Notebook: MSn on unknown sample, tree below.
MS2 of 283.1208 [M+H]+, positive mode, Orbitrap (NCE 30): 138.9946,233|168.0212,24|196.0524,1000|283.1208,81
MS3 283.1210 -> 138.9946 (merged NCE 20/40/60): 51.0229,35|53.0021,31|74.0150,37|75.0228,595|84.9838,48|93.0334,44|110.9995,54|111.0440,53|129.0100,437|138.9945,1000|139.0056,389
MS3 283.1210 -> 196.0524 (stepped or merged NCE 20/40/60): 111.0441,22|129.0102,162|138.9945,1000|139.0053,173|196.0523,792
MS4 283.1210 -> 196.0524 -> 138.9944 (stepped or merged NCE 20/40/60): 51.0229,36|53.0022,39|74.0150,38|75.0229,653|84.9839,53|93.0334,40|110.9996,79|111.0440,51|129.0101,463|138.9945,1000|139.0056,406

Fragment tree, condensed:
C14H20ClN2O2+ -(C7H16N2O)-> C7H4ClO+
C14H20ClN2O2+ -(C4H9NO)-> C10H11ClNO+ -(C3H7N)-> C7H4ClO+
- Neutral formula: C14H19ClN2O2
- What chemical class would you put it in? Benzene and substituted derivatives / Benzoic acids and derivatives
- Which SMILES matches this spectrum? O=C(NCCCN1CCOCC1)c1ccc(Cl)cc1
- Best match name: Eprobemide
